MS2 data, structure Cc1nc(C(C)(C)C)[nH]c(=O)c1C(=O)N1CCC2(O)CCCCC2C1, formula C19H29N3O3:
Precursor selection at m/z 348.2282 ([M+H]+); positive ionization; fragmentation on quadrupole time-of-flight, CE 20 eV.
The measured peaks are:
{"ions": [[330.218, 100], [222.124, 73], [210.124, 38], [348.228, 22], [193.098, 21], [121.102, 12]]}
CCS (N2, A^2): 188.8
